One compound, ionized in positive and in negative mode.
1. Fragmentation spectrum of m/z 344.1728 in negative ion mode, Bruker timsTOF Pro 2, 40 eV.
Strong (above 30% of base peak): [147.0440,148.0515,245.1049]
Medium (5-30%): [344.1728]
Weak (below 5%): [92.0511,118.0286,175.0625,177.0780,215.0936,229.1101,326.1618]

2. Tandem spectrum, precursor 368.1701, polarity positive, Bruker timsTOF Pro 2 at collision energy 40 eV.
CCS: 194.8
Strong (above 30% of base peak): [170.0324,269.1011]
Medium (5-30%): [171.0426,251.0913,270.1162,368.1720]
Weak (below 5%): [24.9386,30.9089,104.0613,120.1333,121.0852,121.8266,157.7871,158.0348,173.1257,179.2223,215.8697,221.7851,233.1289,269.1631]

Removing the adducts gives 345.1801 from 344.1728 as [M-H]-, 345.1809 from 368.1701 as [M+Na]+.
FORMULA	C17H23N5O3
FRAGMENTS	from the [M-H]- precursor, 245.1049 C12H13N4O2-, 177.0780 C8H9N4O-, 148.0515 C7H6N3O-, 92.0511 C6H6N-
SMILES	O=C(N1CCCC1)C1(O)CCCN(Cc2cc(=O)n3nccc3[nH]2)C1
NAME	5-{[3-hydroxy-3-(pyrrolidine-1-carbonyl)piperidin-1-yl]methyl}-4H,7H-pyrazolo[1,5-a]pyrimidin-7-one
